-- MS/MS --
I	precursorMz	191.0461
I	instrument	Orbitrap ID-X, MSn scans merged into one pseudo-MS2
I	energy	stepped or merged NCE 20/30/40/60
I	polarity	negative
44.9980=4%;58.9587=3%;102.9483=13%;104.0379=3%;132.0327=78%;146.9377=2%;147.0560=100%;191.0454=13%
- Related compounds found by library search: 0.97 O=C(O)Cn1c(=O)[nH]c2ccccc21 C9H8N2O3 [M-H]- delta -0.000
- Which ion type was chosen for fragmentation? [M-H]-
- Which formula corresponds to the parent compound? C9H8N2O3
- Fragment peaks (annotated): 147.0560 C8H7N2O-; 132.0327 C7H4N2O-; 44.9980 CHO2-
- Inferred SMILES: c1cc(C(=O)O)cc2c1[nH]c(=O)n2C
